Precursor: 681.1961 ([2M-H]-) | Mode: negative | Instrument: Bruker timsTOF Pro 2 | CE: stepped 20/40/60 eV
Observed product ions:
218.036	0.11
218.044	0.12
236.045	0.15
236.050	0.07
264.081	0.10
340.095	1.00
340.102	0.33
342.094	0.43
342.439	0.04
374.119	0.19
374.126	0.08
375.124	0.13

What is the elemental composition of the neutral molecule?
C16H20ClNO5
Functional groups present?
carboxylic acid, amide, methoxy, benzene ring, pyrrolidine, aryl chloride
Annotated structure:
CCOc1cc(Cl)ccc1C(=O)N1CCC(COC)(C(=O)O)C1
Which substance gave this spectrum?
1-(4-chloro-2-ethoxybenzoyl)-3-(methoxymethyl)pyrrolidine-3-carboxylic acid
